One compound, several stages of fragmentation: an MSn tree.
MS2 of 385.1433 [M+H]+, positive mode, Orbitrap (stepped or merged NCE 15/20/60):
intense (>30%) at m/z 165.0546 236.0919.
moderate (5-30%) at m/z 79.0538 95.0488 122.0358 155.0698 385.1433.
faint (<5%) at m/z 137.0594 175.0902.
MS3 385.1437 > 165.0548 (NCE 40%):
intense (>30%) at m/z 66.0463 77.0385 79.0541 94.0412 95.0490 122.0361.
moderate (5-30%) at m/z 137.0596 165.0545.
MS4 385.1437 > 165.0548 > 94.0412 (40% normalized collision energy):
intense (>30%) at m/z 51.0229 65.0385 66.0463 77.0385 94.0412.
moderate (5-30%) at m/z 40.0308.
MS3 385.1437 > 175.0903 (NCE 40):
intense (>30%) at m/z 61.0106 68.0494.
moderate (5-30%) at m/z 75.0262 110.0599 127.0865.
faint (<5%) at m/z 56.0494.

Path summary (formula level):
C17H25N2O6S+ -(C8H16N2O3S)-> C9H9O3+ -(C3H3O2)-> C6H6O+
C17H25N2O6S+ -(C10H10O5)-> C7H15N2OS+
Top-ranked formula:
C17H24N2O6S
Best-matching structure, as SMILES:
COc1ccc(C(=O)NCCC(=O)NC(CCSC)C(=O)O)cc1OC
